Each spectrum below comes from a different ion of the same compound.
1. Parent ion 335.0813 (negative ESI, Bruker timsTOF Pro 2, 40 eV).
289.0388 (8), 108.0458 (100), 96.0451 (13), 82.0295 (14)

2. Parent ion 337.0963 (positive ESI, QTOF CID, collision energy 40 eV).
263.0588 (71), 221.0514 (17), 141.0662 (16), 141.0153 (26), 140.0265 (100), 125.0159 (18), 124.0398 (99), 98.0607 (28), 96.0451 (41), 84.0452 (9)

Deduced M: 336.0886 from 335.0813 as [M-H]-, 336.0890 from 337.0963 as [M+H]+.
Formula: C16H17ClN2O4
Fragments: from the [M-H]- precursor, 289.0388 C14H10ClN2O3-; 108.0458 C6H6NO-; 96.0451 C5H6NO-; 82.0295 C4H4NO-
Smiles: O=C(OCC)C(NC(=O)c1oc(C)nc1C)c1ccc(Cl)cc1
